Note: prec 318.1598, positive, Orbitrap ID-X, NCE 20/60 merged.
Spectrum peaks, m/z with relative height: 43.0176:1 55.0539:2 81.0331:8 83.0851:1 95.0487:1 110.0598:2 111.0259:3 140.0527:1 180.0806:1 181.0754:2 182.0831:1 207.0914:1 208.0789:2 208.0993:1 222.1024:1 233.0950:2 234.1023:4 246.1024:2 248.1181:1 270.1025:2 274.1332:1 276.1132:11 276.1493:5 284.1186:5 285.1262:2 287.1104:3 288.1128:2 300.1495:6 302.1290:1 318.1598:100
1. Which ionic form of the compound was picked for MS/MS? [M+H]+
2. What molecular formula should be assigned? C20H19N3O
3. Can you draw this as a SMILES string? c1(-c2c3c(nn2-c2ccccc2)CC(C)(C)CC3=O)cccnc1
4. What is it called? 6,6-dimethyl-2-phenyl-3-(3-pyridinyl)-2,5,6,7-tetrahydro-4H-indazol-4-one
